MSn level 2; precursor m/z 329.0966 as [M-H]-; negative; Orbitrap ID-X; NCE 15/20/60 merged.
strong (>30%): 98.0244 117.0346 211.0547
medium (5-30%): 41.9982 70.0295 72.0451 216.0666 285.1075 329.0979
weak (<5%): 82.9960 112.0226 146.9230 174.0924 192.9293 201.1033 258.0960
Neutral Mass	330.1038
Precursor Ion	C17H17N2O3S-
Fragments	285.1075 C16H17N2OS-, 211.0547 C9H11N2O2S-, 117.0346 C8H5O-, 98.0244 C4H4NO2-, 70.0295 C3H4NO-
Diagnostic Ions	41.9982 = cyanate
Formula	C17H18N2O3S
Rdbe	10
Groups	alcohol, urea, benzene ring, furan, thiophene
Smiles	CC(O)(CNC(=O)NCc1cccs1)c1cc2ccccc2o1
